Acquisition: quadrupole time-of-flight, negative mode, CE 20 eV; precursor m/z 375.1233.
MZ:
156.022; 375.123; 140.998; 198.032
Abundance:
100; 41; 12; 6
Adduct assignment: [M-H]-
Provide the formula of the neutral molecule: C18H21ClN4O3
Can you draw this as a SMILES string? Clc1ccc(OC)c(NC(=O)CN2CCc3nn(CC)c(=O)cc3C2)c1
